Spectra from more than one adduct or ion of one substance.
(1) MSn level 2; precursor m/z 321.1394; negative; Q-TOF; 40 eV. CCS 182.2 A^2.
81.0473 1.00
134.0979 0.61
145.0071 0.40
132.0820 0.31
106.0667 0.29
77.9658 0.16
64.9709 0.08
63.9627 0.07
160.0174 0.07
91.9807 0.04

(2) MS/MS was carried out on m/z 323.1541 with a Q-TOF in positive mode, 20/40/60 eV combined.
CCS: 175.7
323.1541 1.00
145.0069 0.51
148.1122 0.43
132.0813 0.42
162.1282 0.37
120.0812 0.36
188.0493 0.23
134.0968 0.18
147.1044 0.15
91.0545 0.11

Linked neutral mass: 322.1467 from 321.1394 as [M-H]-, 322.1468 from 323.1541 as [M+H]+
What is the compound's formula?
C15H22N4O2S
Note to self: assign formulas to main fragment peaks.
from the [M+H]+ precursor, 162.1282 C11H16N+, 148.1122 C10H14N+, 145.0069 C4H5N2O2S+, 132.0813 C9H10N+, 120.0812 C8H10N+
Enter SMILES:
CCN(CCNS(=O)(=O)c1cnn(C)c1)c1cccc(C)c1
Name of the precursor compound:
N-{2-[ethyl(3-methylphenyl)amino]ethyl}-1-methyl-1H-pyrazole-4-sulfonamide
